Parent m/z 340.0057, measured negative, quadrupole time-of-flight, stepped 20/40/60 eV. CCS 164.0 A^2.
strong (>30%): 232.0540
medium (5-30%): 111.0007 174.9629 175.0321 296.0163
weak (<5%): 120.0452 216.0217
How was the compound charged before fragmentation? [M-H]-. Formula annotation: C14H12ClNO5S. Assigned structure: CN(c1cccc(O)c1)S(=O)(=O)c1ccc(C(=O)O)c(Cl)c1.
